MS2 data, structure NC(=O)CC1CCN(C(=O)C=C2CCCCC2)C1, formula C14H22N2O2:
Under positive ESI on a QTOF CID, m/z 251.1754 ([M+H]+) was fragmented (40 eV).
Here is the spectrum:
67.055 <2%>
68.050 <5%>
77.039 <4%>
79.055 <13%>
81.034 <11%>
81.071 <6%>
93.071 <9%>
95.086 <62%>
105.070 <5%>
112.076 <67%>
123.081 <100%>
129.103 <39%>
CCS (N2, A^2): 159.1
